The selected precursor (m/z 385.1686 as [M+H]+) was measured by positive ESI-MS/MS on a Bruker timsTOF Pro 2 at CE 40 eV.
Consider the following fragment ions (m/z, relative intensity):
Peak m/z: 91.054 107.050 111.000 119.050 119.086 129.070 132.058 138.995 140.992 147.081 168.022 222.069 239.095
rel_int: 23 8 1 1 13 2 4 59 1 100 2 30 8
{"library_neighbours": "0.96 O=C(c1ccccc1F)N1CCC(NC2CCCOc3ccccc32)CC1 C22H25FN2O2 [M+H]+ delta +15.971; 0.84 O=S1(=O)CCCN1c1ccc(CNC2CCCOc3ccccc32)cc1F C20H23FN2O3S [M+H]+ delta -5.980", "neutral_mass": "384.1605", "formula": "C22H25ClN2O2", "name": "1-(2-chlorobenzoyl)-N-(2,3,4,5-tetrahydro-1-benzoxepin-5-yl)piperidin-4-amine", "smiles": "O=C(c1ccccc1Cl)N1CCC(NC2CCCOc3ccccc32)CC1"}
